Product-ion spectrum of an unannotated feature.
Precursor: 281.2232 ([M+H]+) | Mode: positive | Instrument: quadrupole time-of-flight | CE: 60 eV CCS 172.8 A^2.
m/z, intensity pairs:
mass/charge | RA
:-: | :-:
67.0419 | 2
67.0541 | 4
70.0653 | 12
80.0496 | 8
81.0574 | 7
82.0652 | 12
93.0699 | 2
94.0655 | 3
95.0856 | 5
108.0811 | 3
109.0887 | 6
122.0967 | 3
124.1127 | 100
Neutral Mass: 280.2151
Precursor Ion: C16H29N2O2+
Fragments: 124.1127 C8H14N+; 82.0652 C5H8N+; 70.0653 C4H8N+
Diagnostic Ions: 70.0653 = pyrrolinium (proline/pyrrolidine immonium)
Formula: C16H28N2O2
Rdbe: 4
Groups: amide; alcohol; tertiary amine; pyrrolidine
Smiles: O=C(NC1CCCC(CO)C1)C(C1CC1)N1CCCC1
